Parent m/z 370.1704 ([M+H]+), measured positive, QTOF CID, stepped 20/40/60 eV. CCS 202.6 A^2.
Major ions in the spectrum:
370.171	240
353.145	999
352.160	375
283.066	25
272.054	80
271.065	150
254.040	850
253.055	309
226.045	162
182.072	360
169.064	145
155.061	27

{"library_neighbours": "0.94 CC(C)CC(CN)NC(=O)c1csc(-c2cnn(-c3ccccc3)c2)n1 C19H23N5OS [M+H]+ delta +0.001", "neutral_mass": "369.1623", "formula": "C19H23N5OS", "fragments": "353.145 C19H21N4OS+; 352.160 C19H22N5S+; 254.040 C13H8N3OS+", "neutral_losses": "H3N (ammonia) to 353.145; H2O (water) to 352.160", "smiles": "CCCCC(CN)NC(=O)c1csc(-c2cnn(-c3ccccc3)c2)n1", "name": "N-(1-aminohexan-2-yl)-2-(1-phenyl-1H-pyrazol-4-yl)-1,3-thiazole-4-carboxamide"}
